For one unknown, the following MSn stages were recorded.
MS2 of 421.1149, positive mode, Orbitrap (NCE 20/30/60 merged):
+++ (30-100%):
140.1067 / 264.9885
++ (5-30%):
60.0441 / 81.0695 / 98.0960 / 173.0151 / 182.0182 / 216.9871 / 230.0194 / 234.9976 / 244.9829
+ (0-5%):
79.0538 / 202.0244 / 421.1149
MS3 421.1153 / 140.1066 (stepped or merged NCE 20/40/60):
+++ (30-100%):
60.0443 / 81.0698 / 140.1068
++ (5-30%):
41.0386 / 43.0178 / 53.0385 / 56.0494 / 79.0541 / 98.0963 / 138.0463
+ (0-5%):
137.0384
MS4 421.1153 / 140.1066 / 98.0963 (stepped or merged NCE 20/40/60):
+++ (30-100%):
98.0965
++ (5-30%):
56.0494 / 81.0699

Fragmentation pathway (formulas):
C21H23ClFN2O2S+, minus C13H9ClFNOS gives C8H14NO+, minus C2H2O gives C6H12N+
1. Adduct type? [M+H]+
2. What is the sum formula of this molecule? C21H22ClFN2O2S
3. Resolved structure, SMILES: CC(=O)NC1CCC(NC(=O)c2c(F)cccc2Sc2ccc(Cl)cc2)CC1
